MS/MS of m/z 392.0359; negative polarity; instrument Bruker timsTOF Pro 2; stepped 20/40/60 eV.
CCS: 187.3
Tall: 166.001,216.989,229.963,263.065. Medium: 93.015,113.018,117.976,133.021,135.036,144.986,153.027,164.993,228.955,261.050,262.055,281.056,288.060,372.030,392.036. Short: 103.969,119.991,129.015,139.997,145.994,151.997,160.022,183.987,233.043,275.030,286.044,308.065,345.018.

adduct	[M-H]-
formula	C17H13F2N3O2S2
precursor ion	C17H12F2N3O2S2-
fragments	372.030 C17H11FN3O2S2-, 345.018 C16H10FN2O2S2-, 93.015 C6H2F-
groups	sulfonamide, benzene ring, aryl fluoride
name	2,6-difluoro-N-[5-(1-phenylcyclopropyl)-1,3,4-thiadiazol-2-yl]benzene-1-sulfonamide
smiles	O=S(=O)(Nc1nnc(C2(c3ccccc3)CC2)s1)c1c(F)cccc1F
